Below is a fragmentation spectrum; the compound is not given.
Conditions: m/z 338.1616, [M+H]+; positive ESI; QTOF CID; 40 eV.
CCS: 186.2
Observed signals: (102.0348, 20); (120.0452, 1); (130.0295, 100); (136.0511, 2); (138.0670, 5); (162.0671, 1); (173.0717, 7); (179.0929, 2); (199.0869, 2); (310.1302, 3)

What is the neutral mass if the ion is [M+H]+? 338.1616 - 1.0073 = 337.1543 Da.
Taking C18H19N5O2 from the 38 candidates at 10 ppm (+1.3 ppm error, RDBE 12).
How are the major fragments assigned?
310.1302 C16H16N5O2+, loss of ethylene (C2H4)
173.0717 C10H9N2O+, loss of C8H11N3O
138.0670 C6H8N3O+, loss of C12H12N2O
130.0295 C8H4NO+, loss of C10H16N4O
102.0348 C7H4N+, loss of C11H16N4O2
Identity: 4-[4-(4-ethoxypyrimidin-2-yl)piperazine-1-carbonyl]benzonitrile, C18H19N5O2, structure c1(C#N)ccc(C(=O)N2CCN(c3nccc(OCC)n3)CC2)cc1.
